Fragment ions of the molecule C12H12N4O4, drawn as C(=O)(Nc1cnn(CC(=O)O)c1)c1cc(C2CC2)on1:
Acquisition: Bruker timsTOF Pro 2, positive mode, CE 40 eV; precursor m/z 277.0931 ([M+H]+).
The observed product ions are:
69.035: 129; 122.035: 441; 134.049: 103; 136.041: 1000; 168.045: 86; 203.071: 103; 204.077: 199
